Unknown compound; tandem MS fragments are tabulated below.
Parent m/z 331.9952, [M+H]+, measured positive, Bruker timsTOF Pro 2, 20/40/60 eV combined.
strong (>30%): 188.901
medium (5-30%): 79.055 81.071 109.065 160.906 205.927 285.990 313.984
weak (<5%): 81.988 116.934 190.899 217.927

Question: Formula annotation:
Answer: C12H14BrNO3S
Question: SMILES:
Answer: O=C(NCC(CC1CC1)C(=O)O)c1cc(Br)cs1
